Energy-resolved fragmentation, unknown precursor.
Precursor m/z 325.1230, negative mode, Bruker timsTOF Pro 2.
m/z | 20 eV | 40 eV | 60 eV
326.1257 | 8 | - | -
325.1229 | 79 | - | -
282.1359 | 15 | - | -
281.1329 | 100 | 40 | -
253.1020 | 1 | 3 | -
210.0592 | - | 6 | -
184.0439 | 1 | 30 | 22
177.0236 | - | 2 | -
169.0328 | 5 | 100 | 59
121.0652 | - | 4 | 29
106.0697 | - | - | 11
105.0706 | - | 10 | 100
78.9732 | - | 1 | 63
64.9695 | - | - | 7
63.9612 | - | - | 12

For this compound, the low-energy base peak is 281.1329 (C14H21N2O2S-) and the high-energy base peak is 105.0706 (C8H9-).
adduct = [M-H]-
fragments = 281.1329 C14H21N2O2S-; 184.0439 C8H10NO2S-; 169.0328 C8H9O2S-; 105.0706 C8H9-; 78.9732 HNO2S-; 63.9612 O2S-
formula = C15H22N2O4S
smiles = Cc1ccc(C)c(S(=O)(=O)N2CCN(C(C)C(=O)O)CC2)c1
